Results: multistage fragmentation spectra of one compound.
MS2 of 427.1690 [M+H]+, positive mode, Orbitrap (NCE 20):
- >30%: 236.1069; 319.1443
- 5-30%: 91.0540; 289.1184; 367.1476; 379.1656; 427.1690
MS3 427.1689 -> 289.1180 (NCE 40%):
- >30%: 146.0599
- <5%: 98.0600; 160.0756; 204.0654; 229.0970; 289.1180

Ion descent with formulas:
C23H27N2O4S+ -(C8H10S)-> C15H17N2O4+
FORMULA: C23H26N2O4S
SMILES: COC(=O)C(CCSC)NC(=O)Cn1ccc2cc(OCc3ccccc3)ccc21
